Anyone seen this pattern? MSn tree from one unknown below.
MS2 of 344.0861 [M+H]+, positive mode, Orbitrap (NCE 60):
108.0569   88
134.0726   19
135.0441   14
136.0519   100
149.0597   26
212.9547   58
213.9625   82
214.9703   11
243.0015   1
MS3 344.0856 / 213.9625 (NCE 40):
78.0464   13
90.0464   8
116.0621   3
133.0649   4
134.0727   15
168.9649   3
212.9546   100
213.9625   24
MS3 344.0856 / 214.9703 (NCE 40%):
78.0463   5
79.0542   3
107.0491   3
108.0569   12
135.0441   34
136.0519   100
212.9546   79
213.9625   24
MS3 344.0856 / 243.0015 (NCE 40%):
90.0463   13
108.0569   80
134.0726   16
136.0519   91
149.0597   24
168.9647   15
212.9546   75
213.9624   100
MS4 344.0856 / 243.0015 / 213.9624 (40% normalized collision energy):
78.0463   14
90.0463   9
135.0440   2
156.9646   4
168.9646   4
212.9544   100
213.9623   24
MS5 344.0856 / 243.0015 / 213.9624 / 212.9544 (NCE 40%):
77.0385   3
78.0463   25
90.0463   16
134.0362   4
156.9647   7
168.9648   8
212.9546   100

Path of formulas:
C15H23BrNO3+, minus C7H16NO gives C8H7BrO2+
C15H23BrNO3+, minus C7H15NO gives C8H8BrO2+
C15H23BrNO3+, minus C5H11NO gives C10H12BrO2+, minus C2H5 gives C8H7BrO2+, minus H gives C8H6BrO2+
1. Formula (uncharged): C15H22BrNO3
2. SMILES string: CCOc1c(CNCC2CCCO2)cc(Br)cc1OC
